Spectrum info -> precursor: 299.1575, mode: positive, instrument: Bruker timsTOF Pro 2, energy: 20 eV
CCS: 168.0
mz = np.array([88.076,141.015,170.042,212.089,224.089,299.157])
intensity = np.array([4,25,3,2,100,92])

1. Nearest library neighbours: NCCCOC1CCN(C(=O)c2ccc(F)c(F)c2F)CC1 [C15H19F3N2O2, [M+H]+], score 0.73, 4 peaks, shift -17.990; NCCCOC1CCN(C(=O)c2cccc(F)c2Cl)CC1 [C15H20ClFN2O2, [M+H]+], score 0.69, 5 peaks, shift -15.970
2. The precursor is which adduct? [M+H]+
3. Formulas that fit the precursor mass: C8H20F2N8S (+0.9 ppm), C16H24FO2P (+1.4 ppm), C14H25ClF2O2 (-3.0 ppm), C15H20F2N2O2 (+3.2 ppm), C10H23FN4O3S (+9.2 ppm); 26 CHNOPSFCl formulas within 10 ppm
4. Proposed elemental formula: C15H20F2N2O2
5. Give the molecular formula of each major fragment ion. 224.089 C12H12F2NO+; 141.015 C7H3F2O+; 88.076 C4H10NO+
6. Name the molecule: 3-{[1-(3,4-difluorobenzoyl)piperidin-4-yl]oxy}propan-1-amine
7. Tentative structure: NCCCOC1CCN(C(=O)c2ccc(F)c(F)c2)CC1
